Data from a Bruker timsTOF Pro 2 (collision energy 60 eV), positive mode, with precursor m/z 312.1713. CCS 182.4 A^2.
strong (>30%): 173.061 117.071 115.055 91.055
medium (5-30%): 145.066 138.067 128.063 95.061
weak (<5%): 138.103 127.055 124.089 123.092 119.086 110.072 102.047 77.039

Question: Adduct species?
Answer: [M+H]+
Question: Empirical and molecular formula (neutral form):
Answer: C18H21N3O2
Question: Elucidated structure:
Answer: CCn1nc(C)c(NC(=O)c2oc3c(C)cccc3c2C)c1C
Question: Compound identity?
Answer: N-(1-ethyl-3,5-dimethyl-1H-pyrazol-4-yl)-3,7-dimethyl-1-benzofuran-2-carboxamide
